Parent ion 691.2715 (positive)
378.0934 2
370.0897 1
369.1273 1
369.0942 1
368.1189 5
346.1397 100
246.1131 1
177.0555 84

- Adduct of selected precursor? [2M+H]+
- Molecular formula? C17H19N3O5
- Connectivity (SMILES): O(c1cn[nH]c1)C1COCC1NC(=O)c1cccc2c1OCCCO2
- Which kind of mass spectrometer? Bruker timsTOF Pro 2
- CE: 40 eV
- Collision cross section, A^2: 247.0
